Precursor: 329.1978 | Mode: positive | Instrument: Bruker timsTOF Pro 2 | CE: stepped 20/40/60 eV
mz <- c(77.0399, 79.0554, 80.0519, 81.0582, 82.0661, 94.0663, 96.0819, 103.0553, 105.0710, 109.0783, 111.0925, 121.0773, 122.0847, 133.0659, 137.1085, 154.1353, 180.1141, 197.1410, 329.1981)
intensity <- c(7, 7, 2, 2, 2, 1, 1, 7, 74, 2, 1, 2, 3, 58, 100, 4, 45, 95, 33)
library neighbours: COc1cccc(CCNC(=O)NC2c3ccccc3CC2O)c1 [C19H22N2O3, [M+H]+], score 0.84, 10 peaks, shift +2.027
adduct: [M+H]+
formula: C18H24N4O2
diagnostic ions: 77.0399 = phenyl
smiles: C1(NC(=O)NCCc2c(C)nn(C)c2C)c2ccccc2OC1C
